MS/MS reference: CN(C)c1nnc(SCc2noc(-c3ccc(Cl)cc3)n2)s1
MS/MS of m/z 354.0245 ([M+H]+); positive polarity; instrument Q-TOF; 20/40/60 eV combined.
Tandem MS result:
88.022/100
354.025/89
138.996/56
111.000/27
138.011/23
162.016/21
161.008/15
130.044/11
CCS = 179.0
